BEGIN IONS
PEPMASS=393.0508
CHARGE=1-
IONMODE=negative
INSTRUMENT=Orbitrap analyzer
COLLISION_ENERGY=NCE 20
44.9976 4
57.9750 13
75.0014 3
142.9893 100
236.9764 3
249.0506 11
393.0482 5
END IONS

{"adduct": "[M-H]-", "neutral_mass": "394.0576", "formula": "C18H19ClN2O2S2", "groups": "phenol; benzene ring; thiophene; aryl chloride", "smiles": "CC1(C)CC2(CC(c3cccs3)c3cc(Cl)c(O)cc3O2)NC(=S)N1"}
